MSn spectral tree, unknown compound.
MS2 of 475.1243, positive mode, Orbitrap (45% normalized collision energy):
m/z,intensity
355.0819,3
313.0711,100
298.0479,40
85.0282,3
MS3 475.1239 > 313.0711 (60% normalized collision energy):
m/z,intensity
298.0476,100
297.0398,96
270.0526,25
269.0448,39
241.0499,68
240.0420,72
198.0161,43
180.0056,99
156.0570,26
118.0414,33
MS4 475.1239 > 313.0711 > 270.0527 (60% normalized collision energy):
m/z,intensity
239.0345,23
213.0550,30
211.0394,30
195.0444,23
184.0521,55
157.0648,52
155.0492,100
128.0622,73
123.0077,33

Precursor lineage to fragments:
C23H23O11+ -(C6H10O5)-> C17H13O6+ -(C2H3O)-> C15H10O5+
Determine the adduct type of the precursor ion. [M+H]+. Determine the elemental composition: C23H22O11. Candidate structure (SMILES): c1(=O)c(-c2ccc(OC3OC(CO)C(O)C(O)C3O)cc2)coc2cc3c(c(OC)c12)OCO3. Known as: 5-Methoxy-4'-(beta-D-glucopyranosyloxy)-6,7-(methylenedioxy)isoflavone.
